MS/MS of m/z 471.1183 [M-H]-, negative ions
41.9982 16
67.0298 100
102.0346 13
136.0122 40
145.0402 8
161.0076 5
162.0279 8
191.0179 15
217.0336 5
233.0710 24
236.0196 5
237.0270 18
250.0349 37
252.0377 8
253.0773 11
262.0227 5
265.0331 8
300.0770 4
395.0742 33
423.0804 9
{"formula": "C22H16F4N6O2", "precursor_ion": "C22H15F4N6O2-", "fragments": "423.0804 C20H10F3N6O2-, 162.0279 C5H3F3N3-, 145.0402 C8H5N2O-, 136.0122 C3HF3N3-, 41.9982 CNO-", "smiles": "O=C(c1cc(Cc2n[nH]c(=O)c3ccccc23)ccc1F)N1CCn2nc(C(F)(F)F)nc2C1", "name": "Fluzoparib", "instrument": "Orbitrap ID-X", "collision_energy": "NCE 60%"}
